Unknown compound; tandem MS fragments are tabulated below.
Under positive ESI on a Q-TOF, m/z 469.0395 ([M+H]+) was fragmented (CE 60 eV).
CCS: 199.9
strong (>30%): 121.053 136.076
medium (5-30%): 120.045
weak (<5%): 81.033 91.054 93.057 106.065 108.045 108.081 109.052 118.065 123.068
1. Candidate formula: C20H18Cl2N2O5S
2. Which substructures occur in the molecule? amide; methoxy; aniline nitrogen; sulfonamide; benzene ring; furan; aryl chloride
3. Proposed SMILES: COc1ccccc1N(CC(=O)NCc1ccco1)S(=O)(=O)c1cc(Cl)ccc1Cl
